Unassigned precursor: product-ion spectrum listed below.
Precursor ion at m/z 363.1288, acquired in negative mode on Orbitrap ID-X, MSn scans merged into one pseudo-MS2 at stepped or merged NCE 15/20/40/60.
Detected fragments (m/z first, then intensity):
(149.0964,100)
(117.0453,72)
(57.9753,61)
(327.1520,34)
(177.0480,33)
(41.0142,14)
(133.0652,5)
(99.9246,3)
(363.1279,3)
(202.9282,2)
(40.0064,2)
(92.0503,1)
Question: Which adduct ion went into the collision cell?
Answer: [M+Cl]-
Question: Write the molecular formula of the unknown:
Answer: C19H24N2OS
Question: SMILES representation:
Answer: CC(C)(C)c1ccc(OCCNC(=S)Nc2ccccc2)cc1
Question: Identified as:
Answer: 1-[2-(4-tert-butylphenoxy)ethyl]-3-phenylthiourea
